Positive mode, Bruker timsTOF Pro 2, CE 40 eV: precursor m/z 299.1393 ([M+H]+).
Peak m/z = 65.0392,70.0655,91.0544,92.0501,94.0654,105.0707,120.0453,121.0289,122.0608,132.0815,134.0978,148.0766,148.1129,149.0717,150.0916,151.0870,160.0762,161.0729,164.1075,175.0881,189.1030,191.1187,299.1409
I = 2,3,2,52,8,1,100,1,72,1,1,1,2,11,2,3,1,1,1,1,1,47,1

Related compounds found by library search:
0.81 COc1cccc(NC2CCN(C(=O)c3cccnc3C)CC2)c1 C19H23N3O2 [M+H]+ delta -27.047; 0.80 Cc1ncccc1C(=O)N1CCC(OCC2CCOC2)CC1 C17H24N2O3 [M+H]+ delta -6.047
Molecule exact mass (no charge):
298.1317
Formula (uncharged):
C17H18N2O3
Identify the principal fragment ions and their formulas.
191.1187 C11H15N2O+; 149.0717 C8H9N2O+; 122.0608 C7H8NO+; 120.0453 C7H6NO+; 92.0501 C6H6N+
Substructures:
amide, benzene ring, pyridine
Structure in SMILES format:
Cc1ccc(C(=O)N(C)CC2COc3ccccc3O2)cn1
